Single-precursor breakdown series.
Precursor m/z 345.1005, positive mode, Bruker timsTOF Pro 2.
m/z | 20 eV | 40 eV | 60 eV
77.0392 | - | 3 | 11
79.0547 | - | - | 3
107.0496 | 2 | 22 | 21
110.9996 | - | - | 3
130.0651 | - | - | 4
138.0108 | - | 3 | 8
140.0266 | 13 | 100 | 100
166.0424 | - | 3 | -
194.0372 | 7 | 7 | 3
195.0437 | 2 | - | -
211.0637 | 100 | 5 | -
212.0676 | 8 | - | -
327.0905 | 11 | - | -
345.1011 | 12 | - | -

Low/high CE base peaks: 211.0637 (C10H12ClN2O+) / 140.0266 (C7H7ClN+).
ADDUCT: [M+H]+
FRAGMENTS: 327.0905 C18H16ClN2O2+; 211.0637 C10H12ClN2O+; 140.0266 C7H7ClN+; 107.0496 C7H7O+; 77.0392 C6H5+
FORMULA: C18H17ClN2O3
SMILES: O=C(Cc1cccc(O)c1)NC1CCN(c2ccccc2Cl)C1=O
